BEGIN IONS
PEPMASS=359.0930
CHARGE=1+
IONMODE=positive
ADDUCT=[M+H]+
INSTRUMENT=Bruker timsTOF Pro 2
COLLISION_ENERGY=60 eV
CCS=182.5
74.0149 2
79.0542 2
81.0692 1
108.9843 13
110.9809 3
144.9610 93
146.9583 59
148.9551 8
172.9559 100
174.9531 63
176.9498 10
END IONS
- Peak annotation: 172.9559 C7H3Cl2O+; 144.9610 C6H3Cl2+; 108.9843 C6H2Cl+
- Product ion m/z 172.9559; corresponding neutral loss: C9H18N2O2
- Proposed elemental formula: C16H20Cl2N2O3
- Please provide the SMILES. CN(CC(=O)O)C1CCCN(C(=O)c2ccc(Cl)c(Cl)c2)CC1
